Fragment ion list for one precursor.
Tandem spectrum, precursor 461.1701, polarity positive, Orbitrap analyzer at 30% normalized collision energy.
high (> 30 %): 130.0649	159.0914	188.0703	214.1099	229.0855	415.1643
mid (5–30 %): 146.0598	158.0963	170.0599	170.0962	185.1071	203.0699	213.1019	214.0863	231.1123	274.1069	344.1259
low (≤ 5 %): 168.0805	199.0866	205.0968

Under [M+H]+, neutral M equals 461.1701 - 1.0073 = 460.1628 Da.
Candidates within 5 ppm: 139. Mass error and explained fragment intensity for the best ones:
C18H28N4O8S +0.1 ppm, 99%
C16H22F2N8O6 -0.5 ppm, 99%
C20H25N6O5P +0.9 ppm, 100%
C26H24N2O6 -1.3 ppm, 99%
Coverage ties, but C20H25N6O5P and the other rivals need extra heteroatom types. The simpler C26H24N2O6 is right (-1.3 ppm; RDBE 16).
Given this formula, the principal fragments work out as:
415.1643 C25H23N2O4+, loss of formic acid (or H2O + CO) (CH2O2)
229.0855 C14H13O3+, loss of C12H12N2O3
214.1099 C13H14N2O+, loss of C13H11O5
188.0703 C11H10NO2+, loss of C15H15NO4
185.1071 C12H13N2+, loss of C14H12O6
159.0914 C10H11N2+, loss of C16H14O6; tryptophan immonium
130.0649 C9H8N+, loss of C17H17NO6; indolylmethyl (quinolinium)
Assign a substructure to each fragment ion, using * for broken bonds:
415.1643 *C(Cc1c[nH]c2ccccc12)NC(=O)C(C)Oc1ccc2c3c(c(=O)oc2c1)CCC3
229.0855 *C(C)Oc1ccc2c3c(c(=O)oc2c1)CCC3
214.1099 *C(Cc1c[nH]c2ccccc12)NC(=O)C(*)C
188.0703 *C(Cc1c[nH]c2ccccc12)C(=O)O
Assigned: EiM07-17155 / C26H24N2O6 / CC(Oc1ccc2c3c(c(=O)oc2c1)CCC3)C(=O)NC(Cc1c[nH]c2ccccc12)C(=O)O
